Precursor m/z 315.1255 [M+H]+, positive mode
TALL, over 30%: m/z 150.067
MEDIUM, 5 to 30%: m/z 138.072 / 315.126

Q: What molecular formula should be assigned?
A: C16H15FN4O2
Q: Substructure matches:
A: amide, benzene ring, pyrimidine, aryl fluoride
Q: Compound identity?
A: N-(2-ethylpyrimidin-5-yl)-2-(7-fluoro-2,3-dihydro-1H-indol-1-yl)-2-oxoacetamide
Q: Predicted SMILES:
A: c1(CC)ncc(NC(=O)C(=O)N2CCc3cccc(F)c32)cn1
Q: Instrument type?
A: Bruker timsTOF Pro 2
Q: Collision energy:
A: 20 eV
Q: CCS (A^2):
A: 177.6
